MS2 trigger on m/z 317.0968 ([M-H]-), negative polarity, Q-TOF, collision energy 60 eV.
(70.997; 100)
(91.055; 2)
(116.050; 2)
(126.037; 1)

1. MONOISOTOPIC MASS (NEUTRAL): 318.1038
2. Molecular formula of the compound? C16H18N2O3S
3. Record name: (2R)-2-[(2-ethyl-4-methyl-1,3-thiazol-5-yl)formamido]-3-phenylpropanoic acid
4. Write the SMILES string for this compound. c1ccccc1CC(NC(=O)c1sc(CC)nc1C)C(=O)O
